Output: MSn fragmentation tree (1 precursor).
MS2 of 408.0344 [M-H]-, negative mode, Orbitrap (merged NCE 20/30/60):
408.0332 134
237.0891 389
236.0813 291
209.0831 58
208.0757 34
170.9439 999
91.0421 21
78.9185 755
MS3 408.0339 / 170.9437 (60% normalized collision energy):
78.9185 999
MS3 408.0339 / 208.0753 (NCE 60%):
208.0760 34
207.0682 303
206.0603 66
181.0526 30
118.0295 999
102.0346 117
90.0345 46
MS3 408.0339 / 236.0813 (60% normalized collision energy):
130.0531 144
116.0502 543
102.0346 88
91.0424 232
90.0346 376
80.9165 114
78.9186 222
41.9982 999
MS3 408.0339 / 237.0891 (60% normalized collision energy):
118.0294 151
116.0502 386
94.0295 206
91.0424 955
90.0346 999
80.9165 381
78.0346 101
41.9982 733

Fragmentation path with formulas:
C20H15BrN3O2-, minus C6H5BrN2O gives C14H10NO-
C20H15BrN3O2-, minus C6H5BrO gives C14H10N3O-
C20H15BrN3O2-, minus C6H4BrO gives C14H11N3O-
Chemical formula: C20H16BrN3O2
Identify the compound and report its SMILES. O=C(NN=Cc1ccncc1)c1ccc(COc2ccccc2Br)cc1
